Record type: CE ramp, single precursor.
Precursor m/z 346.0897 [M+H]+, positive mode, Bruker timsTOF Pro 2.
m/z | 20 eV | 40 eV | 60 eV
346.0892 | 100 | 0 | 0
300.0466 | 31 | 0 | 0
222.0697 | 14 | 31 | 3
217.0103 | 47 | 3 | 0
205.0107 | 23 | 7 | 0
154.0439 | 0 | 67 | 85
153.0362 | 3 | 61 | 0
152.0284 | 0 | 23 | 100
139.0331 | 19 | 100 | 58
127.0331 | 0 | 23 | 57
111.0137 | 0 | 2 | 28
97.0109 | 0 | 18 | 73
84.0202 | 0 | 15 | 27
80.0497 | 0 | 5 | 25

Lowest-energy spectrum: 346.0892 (C13H20N3O4S2+) on top. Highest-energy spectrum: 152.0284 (C6H6N3S+) on top.
What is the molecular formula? C13H19N3O4S2
Give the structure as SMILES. CCOC1CC1C(=O)N1CCc2nc(NS(C)(=O)=O)sc2C1
Identified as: N-[5-(2-ethoxycyclopropanecarbonyl)-4H,5H,6H,7H-[1,3]thiazolo[5,4-c]pyridin-2-yl]methanesulfonamide
